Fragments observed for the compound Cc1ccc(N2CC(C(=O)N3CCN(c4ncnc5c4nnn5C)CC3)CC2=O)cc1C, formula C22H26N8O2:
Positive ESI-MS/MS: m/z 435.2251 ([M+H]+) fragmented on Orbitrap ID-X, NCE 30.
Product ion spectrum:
- strong (30-100%): 134.0959	302.1360
- medium (5-30%): 203.1035	273.0807	435.2285 [C22H27N8O2+]
